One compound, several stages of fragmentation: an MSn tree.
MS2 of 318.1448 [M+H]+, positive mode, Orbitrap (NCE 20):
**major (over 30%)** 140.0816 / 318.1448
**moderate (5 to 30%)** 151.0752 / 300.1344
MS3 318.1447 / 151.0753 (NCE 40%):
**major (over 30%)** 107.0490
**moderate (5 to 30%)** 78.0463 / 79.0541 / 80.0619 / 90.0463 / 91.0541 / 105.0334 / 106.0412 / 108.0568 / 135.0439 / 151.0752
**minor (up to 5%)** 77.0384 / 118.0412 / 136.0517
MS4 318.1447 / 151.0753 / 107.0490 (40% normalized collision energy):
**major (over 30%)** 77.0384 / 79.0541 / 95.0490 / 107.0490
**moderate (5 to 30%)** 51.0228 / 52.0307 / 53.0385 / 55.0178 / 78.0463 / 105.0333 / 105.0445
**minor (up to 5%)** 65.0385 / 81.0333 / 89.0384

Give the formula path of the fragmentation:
C16H20N3O4+, minus C7H9N3O2 gives C9H11O2+, minus C2H4O gives C7H7O+
Question: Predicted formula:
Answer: C16H19N3O4
Question: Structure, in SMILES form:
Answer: COc1ccc(CC(=O)NCc2nc(=O)cc(C)[nH]2)cc1OC
